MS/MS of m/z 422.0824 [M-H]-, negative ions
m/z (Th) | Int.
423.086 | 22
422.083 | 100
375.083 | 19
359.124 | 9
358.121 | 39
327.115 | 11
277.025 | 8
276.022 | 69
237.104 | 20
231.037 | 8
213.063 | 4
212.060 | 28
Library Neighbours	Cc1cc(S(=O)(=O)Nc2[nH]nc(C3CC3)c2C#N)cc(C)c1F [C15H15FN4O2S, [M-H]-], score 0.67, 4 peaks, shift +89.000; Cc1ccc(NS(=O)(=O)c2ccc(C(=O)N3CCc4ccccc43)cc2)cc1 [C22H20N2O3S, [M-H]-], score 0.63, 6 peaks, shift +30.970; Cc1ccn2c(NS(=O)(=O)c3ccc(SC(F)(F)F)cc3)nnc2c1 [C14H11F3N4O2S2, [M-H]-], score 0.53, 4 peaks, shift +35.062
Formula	C21H17N3O5S
Smiles	O=C(c1ccc(NS(=O)(=O)c2cccc([N+](=O)[O-])c2)cc1)N1CCc2ccccc21
Instrument	Bruker timsTOF Pro 2
Collision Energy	40 eV
Ccs	201.4
